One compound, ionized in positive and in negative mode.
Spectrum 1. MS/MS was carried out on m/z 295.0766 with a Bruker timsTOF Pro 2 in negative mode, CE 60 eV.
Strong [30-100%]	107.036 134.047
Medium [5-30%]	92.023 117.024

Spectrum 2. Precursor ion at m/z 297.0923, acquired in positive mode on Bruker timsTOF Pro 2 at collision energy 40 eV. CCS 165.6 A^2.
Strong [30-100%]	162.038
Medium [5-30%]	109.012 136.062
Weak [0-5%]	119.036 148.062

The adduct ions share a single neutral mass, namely 296.0839 from 295.0766 as [M-H]-; 296.0850 from 297.0923 as [M+H]+.
FORMULA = C14H12N6S
FRAGMENTS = from the [M-H]- precursor, 134.047 C5H4N5-
SMILES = c1ccc2sc(CCNc3ncnc4nc[nH]c34)nc2c1
